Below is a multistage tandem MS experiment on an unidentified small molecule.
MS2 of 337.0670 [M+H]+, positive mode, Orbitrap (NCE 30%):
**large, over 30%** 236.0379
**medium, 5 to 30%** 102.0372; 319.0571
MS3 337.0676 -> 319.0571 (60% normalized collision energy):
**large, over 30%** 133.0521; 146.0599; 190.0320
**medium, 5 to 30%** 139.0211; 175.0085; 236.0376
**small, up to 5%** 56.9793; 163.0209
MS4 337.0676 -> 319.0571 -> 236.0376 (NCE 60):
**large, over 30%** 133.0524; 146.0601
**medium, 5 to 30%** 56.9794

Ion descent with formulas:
C15H17N2O3S2+ -(H2O)-> C15H15N2O2S2+
What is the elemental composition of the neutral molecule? C15H16N2O3S2. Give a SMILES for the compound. COc1ccc(-c2nc(C(=O)N3CC[S+]([O-])CC3)cs2)cc1.
